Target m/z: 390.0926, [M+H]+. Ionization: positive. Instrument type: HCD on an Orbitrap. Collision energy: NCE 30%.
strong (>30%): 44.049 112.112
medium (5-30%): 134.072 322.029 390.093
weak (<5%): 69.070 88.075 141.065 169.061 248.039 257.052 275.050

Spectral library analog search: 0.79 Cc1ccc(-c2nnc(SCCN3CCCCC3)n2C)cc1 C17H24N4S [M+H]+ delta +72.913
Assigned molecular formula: C16H24INO2
Main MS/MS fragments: 322.029 C11H17INO2+, 112.112 C7H14N+, 44.049 C2H6N+
Which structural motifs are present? secondary amine; benzene ring
Structure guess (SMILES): Cc1ccc(OCCOCCNC2CCCC2)c(I)c1
